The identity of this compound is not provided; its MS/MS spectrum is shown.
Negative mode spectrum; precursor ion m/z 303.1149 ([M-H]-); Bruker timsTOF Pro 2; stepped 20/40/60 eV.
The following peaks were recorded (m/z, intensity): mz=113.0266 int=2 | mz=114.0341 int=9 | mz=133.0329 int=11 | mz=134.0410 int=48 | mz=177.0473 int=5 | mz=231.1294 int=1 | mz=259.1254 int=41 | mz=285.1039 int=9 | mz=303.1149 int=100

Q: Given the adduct [M-H]-, what is the neutral mass? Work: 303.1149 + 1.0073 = 304.1222 Da.
Formula: C16H17FN2O3, -0.5 ppm, RDBE 9 (one of 43 candidates at 10 ppm).
How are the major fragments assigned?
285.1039 C16H14FN2O2-, loss of water (H2O)
259.1254 C15H16FN2O-, loss of carbon dioxide (CO2)
177.0473 C9H6FN2O-, loss of C7H10O2
134.0410 C8H5FN-, loss of C8H11NO3
133.0329 C8H4FN-, loss of C8H12NO3
114.0341 C8H4N-, loss of C8H12FNO3
Bond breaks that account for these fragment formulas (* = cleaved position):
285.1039 *C(=O)CC1CCN(C(=O)c2cc3c(F)cccc3[nH]2)CC1
259.1254 *CC1CCN(C(=O)c2cc3c(F)cccc3[nH]2)CC1
177.0473 *N(*)C(=O)c1cc2c(F)cccc2[nH]1
134.0410 *c1cc2c(F)cccc2[nH]1
The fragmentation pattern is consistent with C(=O)(O)CC1CCN(C(=O)c2cc3c(F)cccc3[nH]2)CC1, formula C16H17FN2O3.
